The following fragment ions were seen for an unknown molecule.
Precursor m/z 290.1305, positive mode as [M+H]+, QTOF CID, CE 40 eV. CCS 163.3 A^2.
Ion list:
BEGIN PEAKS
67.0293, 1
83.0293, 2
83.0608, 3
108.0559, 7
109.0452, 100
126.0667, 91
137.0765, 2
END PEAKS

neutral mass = 289.1227
precursor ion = C15H17FN3O2+
fragments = 126.0667 C5H8N3O+; 109.0452 C7H6F+; 108.0559 C5H6N3+
diagnostic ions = 109.0452 = fluorobenzyl
formula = C15H16FN3O2
rdbe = 9
groups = amide; benzene ring; pyrimidine; aryl fluoride
name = 3-(3-fluorophenyl)-2-methyl-N-(6-methyl-2-oxo-1,2-dihydropyrimidin-4-yl)propanamide
smiles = Cc1cc(NC(=O)C(C)Cc2cccc(F)c2)nc(=O)[nH]1
